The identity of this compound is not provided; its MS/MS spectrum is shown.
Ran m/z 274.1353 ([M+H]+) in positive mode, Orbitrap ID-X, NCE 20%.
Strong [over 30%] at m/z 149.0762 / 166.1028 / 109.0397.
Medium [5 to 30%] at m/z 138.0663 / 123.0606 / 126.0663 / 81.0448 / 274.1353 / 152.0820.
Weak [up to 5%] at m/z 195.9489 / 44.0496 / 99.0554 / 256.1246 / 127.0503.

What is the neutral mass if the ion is [M+H]+? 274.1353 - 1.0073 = 273.1280 Da.
formula_candidates=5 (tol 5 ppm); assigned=C15H16FN3O; error=+1.0 ppm; rdbe=9
Fragments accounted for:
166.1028 C10H13FN+, loss of C5H4N2O
149.0762 C10H10F+, loss of C5H7N3O
138.0663 C6H8N3O+, loss of C9H9F
123.0606 C8H8F+, loss of C7H9N3O
109.0397 C5H5N2O+, loss of C10H12FN
Putative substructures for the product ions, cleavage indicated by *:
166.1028 *NC1CC1(C)c1ccc(F)cc1
149.0762 *C1CC1(C)c1ccc(F)cc1
138.0663 *C(*)NC(=O)Cc1ccn[nH]1
123.0606 *C(*)(C)c1ccc(F)cc1
Verdict: CC1(c2ccc(F)cc2)CC1NC(=O)Cc1ccn[nH]1 (formula C15H16FN3O).
A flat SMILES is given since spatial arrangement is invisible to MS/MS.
